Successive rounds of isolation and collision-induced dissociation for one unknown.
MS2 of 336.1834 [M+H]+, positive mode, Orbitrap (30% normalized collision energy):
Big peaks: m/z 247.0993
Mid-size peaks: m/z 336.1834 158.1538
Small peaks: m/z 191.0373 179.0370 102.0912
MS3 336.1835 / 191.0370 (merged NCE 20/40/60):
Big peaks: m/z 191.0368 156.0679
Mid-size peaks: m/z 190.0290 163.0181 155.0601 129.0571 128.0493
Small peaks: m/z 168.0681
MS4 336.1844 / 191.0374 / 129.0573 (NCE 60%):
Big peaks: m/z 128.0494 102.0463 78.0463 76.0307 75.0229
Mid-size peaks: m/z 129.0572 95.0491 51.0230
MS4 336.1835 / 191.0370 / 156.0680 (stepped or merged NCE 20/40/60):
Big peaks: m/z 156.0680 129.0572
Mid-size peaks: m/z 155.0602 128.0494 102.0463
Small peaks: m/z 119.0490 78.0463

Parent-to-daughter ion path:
C18H27ClN3O+, minus C8H19NO gives C10H8ClN2+, minus CHClN gives C9H7N+
C18H27ClN3O+, minus C8H19NO gives C10H8ClN2+, minus Cl gives C10H8N2+
Question: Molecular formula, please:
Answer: C18H26ClN3O
Question: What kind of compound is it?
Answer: Organoheterocyclic compounds > Quinolines and derivatives > Aminoquinolines and derivatives
Question: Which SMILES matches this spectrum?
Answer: CCN(CCO)CCCC(C)Nc1ccnc2cc(Cl)ccc12
Question: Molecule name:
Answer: Hydroxychloroquine
